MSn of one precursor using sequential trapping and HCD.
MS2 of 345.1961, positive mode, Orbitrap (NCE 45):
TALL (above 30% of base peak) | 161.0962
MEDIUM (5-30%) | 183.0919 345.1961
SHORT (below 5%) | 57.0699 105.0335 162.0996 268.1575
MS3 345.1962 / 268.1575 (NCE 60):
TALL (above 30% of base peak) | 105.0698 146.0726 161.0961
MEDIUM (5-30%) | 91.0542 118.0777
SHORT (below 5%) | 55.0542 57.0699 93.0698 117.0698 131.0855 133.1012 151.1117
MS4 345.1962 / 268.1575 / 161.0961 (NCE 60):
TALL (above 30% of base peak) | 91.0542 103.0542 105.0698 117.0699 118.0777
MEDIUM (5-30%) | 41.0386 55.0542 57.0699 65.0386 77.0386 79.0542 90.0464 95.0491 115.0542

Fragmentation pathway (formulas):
C23H25N2O+, minus C6H5 gives C17H20N2O+, minus C6H7N2 gives C11H13O+
ADDUCT: [M+H]+
FORMULA: C23H24N2O
SMILES: CC(C)(C)c1ccc(C(=O)Nc2ccc(Nc3ccccc3)cc2)cc1
